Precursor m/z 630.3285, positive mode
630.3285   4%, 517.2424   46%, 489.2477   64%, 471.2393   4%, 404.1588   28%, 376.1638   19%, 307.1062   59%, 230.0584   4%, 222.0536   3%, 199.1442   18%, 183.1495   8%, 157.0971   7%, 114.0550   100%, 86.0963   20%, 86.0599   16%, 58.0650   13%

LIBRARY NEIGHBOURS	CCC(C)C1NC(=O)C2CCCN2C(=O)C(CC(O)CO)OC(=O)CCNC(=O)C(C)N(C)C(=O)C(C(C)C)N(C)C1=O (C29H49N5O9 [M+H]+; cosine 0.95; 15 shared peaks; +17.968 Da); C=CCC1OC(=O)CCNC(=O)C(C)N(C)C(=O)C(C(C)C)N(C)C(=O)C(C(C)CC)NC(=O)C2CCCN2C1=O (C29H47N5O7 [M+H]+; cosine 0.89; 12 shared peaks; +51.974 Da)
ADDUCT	[M+H]+
FORMULA	C29H48ClN5O8
FRAGMENTS	86.0963 C5H12N+
DIAGNOSTIC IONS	86.0963 = leucine/isoleucine immonium
SMILES	CCC(C)C1NC(=O)C2CCCN2C(=O)C(CC(O)CCl)OC(=O)CCNC(=O)C(C)N(C)C(=O)C(C(C)C)N(C)C1=O
NAME	Destruxin chl
REPORTED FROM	Metarhizium anisopliae
INSTRUMENT	Orbitrap ID-X
COLLISION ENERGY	NCE 30
